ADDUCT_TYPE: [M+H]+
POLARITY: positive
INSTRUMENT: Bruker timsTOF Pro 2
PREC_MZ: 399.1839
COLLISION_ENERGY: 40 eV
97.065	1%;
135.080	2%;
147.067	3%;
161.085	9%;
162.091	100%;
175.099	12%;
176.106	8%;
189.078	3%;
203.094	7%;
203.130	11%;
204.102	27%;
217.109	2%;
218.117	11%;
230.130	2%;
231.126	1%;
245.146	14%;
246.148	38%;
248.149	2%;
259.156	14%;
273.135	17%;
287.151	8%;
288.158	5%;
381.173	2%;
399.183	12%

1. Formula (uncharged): C21H23FN4O3
2. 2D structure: Cc1c(C)n(CC2CCCO2)c2ncnc(NC(=O)COc3ccccc3F)c12
